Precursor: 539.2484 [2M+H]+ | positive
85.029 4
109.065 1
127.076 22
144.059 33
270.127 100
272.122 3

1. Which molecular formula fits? C12H19N3O2S
2. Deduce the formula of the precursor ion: C24H39N6O4S2+
3. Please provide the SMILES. CC(C)c1nnc(NC(=O)CCC2CCCO2)s1
4. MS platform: Bruker timsTOF Pro 2
5. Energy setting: stepped 20/40/60 eV
6. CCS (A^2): 228.4
